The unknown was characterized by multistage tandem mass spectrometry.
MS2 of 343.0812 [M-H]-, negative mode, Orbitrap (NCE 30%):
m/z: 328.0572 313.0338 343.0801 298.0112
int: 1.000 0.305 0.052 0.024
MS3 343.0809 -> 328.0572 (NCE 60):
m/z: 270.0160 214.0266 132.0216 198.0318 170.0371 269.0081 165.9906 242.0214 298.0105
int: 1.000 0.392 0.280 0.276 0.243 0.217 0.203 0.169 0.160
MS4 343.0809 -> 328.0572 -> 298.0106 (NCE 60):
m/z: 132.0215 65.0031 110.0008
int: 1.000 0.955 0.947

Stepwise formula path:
C18H15O7- -(CH3)-> C17H12O7- -(C2H6)-> C15H6O7-
formula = C18H16O7
np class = Shikimates and Phenylpropanoids > Flavonoids > Flavones
smiles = COc1ccc(-c2cc(=O)c3c(O)c(OC)c(OC)cc3o2)cc1O
name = Eupatorin
